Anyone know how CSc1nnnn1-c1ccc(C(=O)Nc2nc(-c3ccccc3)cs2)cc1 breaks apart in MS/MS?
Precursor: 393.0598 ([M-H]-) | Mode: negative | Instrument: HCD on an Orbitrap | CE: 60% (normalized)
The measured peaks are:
70.9832	11
133.0118	3
173.0180	8
174.0257	100
185.0471	2
